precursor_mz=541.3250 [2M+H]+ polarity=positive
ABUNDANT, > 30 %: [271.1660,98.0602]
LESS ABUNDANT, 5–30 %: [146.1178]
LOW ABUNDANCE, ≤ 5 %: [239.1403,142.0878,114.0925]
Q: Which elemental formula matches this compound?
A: C13H22N2O4
Q: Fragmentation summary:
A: 271.1660 C13H23N2O4+; 239.1403 C12H19N2O3+; 146.1178 C7H16NO2+; 142.0878 C7H12NO2+; 114.0925 C6H12NO+; 98.0602 C5H8NO+
Q: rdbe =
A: 4
Q: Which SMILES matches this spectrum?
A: C1(OC)CC(COC)N(C(=O)C2CCC(=O)N2C)C1
Q: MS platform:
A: Bruker timsTOF Pro 2
Q: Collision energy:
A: stepped 20/40/60 eV
Q: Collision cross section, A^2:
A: 244.4
